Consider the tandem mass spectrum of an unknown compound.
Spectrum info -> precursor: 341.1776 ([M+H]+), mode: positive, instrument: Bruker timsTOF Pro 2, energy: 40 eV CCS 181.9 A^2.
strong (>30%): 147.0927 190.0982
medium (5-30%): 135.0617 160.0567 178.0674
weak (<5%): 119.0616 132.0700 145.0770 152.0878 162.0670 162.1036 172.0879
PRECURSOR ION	C19H22FN4O+
FRAGMENTS	190.0982 C10H12N3O+, 178.0674 C10H9FNO+, 162.0670 C8H8N3O+, 160.0567 C10H7FN+, 135.0617 C9H8F+
FORMULA	C19H21FN4O
GROUPS	aniline nitrogen, urea, benzene ring, pyridine, pyrrolidine, aryl fluoride
SMILES	O=C(NC1CCN(c2ccccn2)C1)N1CCc2ccc(F)cc2C1
